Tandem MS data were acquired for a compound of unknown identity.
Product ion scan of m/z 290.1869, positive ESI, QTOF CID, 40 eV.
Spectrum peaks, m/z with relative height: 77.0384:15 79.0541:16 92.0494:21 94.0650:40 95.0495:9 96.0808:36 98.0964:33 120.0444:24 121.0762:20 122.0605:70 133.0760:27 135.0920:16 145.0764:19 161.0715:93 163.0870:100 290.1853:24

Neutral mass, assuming [M+H]+: 290.1869 - 1.0073 = 289.1796 Da.
Considering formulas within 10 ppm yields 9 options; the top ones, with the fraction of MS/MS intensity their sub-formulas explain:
C9H23N9S -0.3 ppm, 37%
C13H24FN3O3 -1.9 ppm, 25%
C16H23N3O2 +2.1 ppm, 100%
C11H24ClN7 +5.0 ppm, 76%
C9H20FN9O +7.4 ppm, 51%
Going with C16H23N3O2 here - most fragments fit it, +2.1 ppm off, RDBE 7.
Formulas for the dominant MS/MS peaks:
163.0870 C9H11N2O+, loss of C7H13NO
161.0715 C9H9N2O+, loss of C7H15NO
133.0760 C8H9N2+, loss of C8H15NO2
122.0605 C7H8NO+, loss of C9H16N2O
120.0444 C7H6NO+, loss of C9H18N2O
98.0964 C6H12N+, loss of C10H12N2O2
96.0808 C6H10N+, loss of C10H14N2O2
94.0650 C6H8N+, loss of C10H16N2O2
92.0494 C6H6N+, loss of C10H18N2O2
Fragments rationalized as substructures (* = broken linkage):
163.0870 *C(=O)c1cnc(C)nc1C1CC1
161.0715 *C(=O)c1cnc(C)nc1C1CC1
133.0760 *c1cnc(C)nc1C1CC1
122.0605 *C(=O)N1CCCC(*)CC1
Assigned: 1-(4-cyclopropyl-2-methylpyrimidine-5-carbonyl)-4-methoxyazepane / C16H23N3O2 / COC1CCCN(C(=O)c2cnc(C)nc2C2CC2)CC1
Some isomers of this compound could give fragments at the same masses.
